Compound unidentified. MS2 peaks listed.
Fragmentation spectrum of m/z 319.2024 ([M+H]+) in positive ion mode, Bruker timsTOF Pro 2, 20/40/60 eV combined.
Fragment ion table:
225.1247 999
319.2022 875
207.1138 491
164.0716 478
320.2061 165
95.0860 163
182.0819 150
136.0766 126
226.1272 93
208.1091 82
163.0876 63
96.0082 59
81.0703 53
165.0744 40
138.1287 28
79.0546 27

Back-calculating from [M+H]+, 319.2024 - 1.0073 yields a neutral mass of 318.1951 Da.
10 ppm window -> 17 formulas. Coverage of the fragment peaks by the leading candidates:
C18H26N2O3 +2.5 ppm, 87%
C16H28F2N2S +3.1 ppm, 48%
C8H24F2N8O3 +3.7 ppm, 38%
C13H27ClN6O +5.1 ppm, 46%
C12H27N6O2P +5.7 ppm, 15%
The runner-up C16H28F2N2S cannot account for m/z 207.1138, which C18H26N2O3 explains as C11H15N2O2+.
Fragments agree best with C18H26N2O3, which has 7 rings plus double bonds and a +2.5 ppm error.
Given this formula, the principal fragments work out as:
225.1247 C11H17N2O3+, loss of C7H10
207.1138 C11H15N2O2+, loss of C7H12O
164.0716 C9H10NO2+, loss of C9H17NO
136.0766 C8H10NO+, loss of C10H17NO2
95.0860 C7H11+, loss of C11H16N2O3
For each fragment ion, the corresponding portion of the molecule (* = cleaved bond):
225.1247 *OCCN(*)C(=O)c1coc(C2CCCC2)n1
164.0716 *C(=O)c1coc(C2CCCC2)n1
136.0766 *c1coc(C2CCCC2)n1
95.0860 *CC1(*)CCCCC1
Verdict: O=C(c1coc(C2CCCC2)n1)N1CCOC2(CCCCC2)C1 (formula C18H26N2O3).
